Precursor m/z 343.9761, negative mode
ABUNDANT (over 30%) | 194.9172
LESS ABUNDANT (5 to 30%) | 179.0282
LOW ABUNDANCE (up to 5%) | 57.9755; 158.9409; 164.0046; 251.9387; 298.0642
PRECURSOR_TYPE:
[M-H]-
Best-fit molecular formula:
C13H10Cl3N3O2
Assign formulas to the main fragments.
194.9172 C6H2Cl3O-
Unsaturation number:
9
Chemotaxonomic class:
Benzenoids / Phenol ethers
Which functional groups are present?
amide, benzene ring, aryl chloride
Best-matching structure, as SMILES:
O=C(COc1c(Cl)cc(Cl)cc1Cl)NN=Cc1ccc[nH]1
Instrument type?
Orbitrap ID-X, MSn scans merged into one pseudo-MS2
Which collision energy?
stepped or merged NCE 15/20/40/60
